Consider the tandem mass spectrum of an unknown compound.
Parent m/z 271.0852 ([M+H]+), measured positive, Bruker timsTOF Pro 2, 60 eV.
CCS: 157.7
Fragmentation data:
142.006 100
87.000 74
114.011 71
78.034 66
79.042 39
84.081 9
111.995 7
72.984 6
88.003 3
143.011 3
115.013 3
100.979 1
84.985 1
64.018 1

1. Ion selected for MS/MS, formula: C12H16ClN2O3+
2. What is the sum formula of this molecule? C12H15ClN2O3
3. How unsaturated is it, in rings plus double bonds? 6
4. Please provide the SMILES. Cn1cc(Cl)cc1C(=O)N1CCCCC1C(=O)O
